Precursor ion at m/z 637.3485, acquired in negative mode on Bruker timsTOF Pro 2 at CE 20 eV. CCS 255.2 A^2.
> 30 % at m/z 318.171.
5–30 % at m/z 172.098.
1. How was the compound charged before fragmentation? [2M-H]-
2. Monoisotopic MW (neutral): 319.1784
3. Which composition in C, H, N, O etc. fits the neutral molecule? C18H25NO4
4. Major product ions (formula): 318.171 C18H24NO4-; 172.098 C8H14NO3-
5. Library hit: 3-[2-(2,5-dimethylphenyl)-N-(oxan-4-yl)acetamido]propanoic acid
6. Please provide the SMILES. Cc1ccc(C)c(CC(=O)N(CCC(=O)O)C2CCOCC2)c1
